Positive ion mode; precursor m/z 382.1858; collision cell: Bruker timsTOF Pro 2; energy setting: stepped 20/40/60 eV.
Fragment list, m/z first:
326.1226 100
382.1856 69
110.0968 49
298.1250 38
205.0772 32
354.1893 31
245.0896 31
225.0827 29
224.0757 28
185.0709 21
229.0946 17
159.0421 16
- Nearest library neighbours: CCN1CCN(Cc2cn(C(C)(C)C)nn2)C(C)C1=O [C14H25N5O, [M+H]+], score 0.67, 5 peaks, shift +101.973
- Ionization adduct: [M+H]+
- Suggest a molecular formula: C18H22F3N5O
- Best-matching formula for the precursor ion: C18H23F3N5O+
- List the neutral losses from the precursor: CO (carbon monoxide) to 354.1893; C4H8 (butene) to 326.1226
- Deduced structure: CC(C)(C)n1cc(CN2CCNC(=O)C2c2ccccc2C(F)(F)F)nn1
